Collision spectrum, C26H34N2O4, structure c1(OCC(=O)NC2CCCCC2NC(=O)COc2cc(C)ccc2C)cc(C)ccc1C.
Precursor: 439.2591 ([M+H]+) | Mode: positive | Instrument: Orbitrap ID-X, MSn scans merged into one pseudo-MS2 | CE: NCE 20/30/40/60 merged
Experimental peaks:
major (30-100%): 81.0697 [C6H9+], 105.0698 [C8H9+], 110.0963 [C7H12N+], 135.0803 [C9H11O+], 138.1151 [C8H14N2+], 180.1019 [C10H14NO2+], 259.1802 [C16H23N2O+], 260.1642 [C16H22NO2+]. moderate (5-30%): 95.0603, 98.0963 [C6H12N+], 123.0803 [C8H11O+], 439.2586 [C26H35N2O4+].
